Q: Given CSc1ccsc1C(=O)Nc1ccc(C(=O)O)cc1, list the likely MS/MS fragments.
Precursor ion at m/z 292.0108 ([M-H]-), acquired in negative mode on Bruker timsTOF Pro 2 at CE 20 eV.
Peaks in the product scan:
82.996	5	C4H3S-
82.999	3
118.030	27	C7H4NO-
128.983	25	C5H5S2-
162.020	100	C8H4NO3-
232.999	13	C11H7NOS2-
292.012	32	C13H10NO3S2-
CCS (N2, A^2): 165.0
